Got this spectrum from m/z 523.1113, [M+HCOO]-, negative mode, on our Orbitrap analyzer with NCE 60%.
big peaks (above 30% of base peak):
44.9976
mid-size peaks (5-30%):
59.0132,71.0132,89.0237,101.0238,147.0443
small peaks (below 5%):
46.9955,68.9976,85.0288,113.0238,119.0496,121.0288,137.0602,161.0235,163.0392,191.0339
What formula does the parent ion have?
C20H27O14S-
Fragment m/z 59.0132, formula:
C2H3O2-
m/z 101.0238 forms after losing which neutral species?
C16H22O11S
Are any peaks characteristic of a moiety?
113.0238 = hexuronic-acid or hexose ring fragment; 59.0132 = acetate or sugar cross-ring ion
Neutral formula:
C19H26O12S
Count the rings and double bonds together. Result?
7
What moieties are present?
ester, alcohol, methoxy, thioether, glycoside
Common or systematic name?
Paederosidic acid methyl ester
Top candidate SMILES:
COC(=O)C1=COC(OC2OC(CO)C(O)C(O)C2O)C2C(COC(=O)SC)=CC(O)C12
Most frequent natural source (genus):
Paederia
